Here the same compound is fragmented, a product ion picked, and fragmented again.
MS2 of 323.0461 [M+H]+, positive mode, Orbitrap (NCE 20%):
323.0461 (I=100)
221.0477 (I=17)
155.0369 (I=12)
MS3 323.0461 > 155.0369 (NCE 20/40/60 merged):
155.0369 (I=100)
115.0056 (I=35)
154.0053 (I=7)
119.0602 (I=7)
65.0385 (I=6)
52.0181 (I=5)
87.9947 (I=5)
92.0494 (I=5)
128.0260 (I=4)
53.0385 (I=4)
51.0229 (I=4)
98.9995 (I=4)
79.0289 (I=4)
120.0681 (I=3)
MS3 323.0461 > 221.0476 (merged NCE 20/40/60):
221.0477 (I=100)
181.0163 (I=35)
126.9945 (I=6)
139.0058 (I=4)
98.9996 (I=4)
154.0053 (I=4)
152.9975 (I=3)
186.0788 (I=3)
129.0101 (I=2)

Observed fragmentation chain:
C14H13Cl2N4O+ -(C7H5ClN2O)-> C7H8ClN2+
C14H13Cl2N4O+ -(C3H3ClN2)-> C11H10ClN2O+
FORMULA	C14H12Cl2N4O
NAME	5-chloro-2-{3-[(4-chloro-1H-pyrazol-1-yl)methyl]azetidin-1-yl}-1,3-benzoxazole
SMILES	Clc1ccc2oc(N3CC(Cn4cc(Cl)cn4)C3)nc2c1
